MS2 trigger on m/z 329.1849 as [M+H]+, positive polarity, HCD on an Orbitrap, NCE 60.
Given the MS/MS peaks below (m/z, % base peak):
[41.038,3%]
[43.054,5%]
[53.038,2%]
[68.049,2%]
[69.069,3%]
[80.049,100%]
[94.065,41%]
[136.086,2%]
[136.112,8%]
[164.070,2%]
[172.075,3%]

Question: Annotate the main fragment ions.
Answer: 136.112 C9H14N+; 94.065 C6H8N+; 80.049 C5H6N+
Question: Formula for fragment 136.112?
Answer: C9H14N+
Question: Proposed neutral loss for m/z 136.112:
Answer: C10H11NO3
Question: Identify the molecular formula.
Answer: C19H24N2O3
Question: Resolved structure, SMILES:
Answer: CC(C)CC(C(=O)Nc1ccc2c(c1)OCCCO2)n1cccc1
Question: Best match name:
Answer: N-(3,4-dihydro-2H-1,5-benzodioxepin-7-yl)-4-methyl-2-(1H-pyrrol-1-yl)pentanamide
